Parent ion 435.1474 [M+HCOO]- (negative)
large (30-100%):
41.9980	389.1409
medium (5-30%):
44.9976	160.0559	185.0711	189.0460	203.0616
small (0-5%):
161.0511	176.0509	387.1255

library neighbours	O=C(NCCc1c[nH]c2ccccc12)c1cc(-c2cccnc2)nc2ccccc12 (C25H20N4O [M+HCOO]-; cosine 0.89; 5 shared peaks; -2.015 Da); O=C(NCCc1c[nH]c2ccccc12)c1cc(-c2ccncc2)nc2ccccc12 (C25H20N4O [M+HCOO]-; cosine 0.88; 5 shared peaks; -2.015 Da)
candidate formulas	C22H19FN4O2 (0.0 ppm), C13H21F2N8O2P (-0.3 ppm), C16H24ClF5N2O (-1.4 ppm), C14H26N6O3S2 (-4.1 ppm); 64 CHNOPSFCl formulas within 5 ppm
formula	C22H19FN4O2
smiles	O=C(Cn1cnc(-c2ccc(F)cc2)cc1=O)NCCc1c[nH]c2ccccc12
instrument	Orbitrap ID-X
collision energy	stepped or merged NCE 15/20/60
